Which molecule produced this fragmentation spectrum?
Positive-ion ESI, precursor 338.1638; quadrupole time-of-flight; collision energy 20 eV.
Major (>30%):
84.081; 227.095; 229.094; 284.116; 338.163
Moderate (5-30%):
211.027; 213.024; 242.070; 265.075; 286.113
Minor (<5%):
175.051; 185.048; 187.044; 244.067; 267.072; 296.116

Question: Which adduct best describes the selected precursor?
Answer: [M+H]+
Question: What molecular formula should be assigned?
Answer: C17H24ClN3O2
Question: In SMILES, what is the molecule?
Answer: C1CC1CNCC(=O)Nc1cc(C(=O)N(C)C(C)C)ccc1Cl
